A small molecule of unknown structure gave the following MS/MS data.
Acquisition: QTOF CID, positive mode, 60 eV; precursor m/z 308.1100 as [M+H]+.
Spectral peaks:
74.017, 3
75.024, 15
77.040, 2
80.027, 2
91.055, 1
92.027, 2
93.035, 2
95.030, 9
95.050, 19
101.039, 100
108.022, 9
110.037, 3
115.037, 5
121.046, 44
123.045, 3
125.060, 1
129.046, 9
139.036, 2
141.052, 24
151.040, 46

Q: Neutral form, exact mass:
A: 307.1020
Q: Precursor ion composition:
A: C16H16F2NO3+
Q: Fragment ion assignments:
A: 151.040 C8H7O3+; 141.052 C8H7F2+; 115.037 C6H5F2+
Q: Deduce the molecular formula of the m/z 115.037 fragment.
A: C6H5F2+
Q: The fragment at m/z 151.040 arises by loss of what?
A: C8H9F2N
Q: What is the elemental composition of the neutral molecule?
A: C16H15F2NO3
Q: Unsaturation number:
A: 9
Q: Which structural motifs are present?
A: amide, phenol, methoxy, benzene ring, aryl fluoride
Q: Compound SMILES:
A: COc1ccc(C(=O)NC(C)c2ccc(F)cc2F)c(O)c1
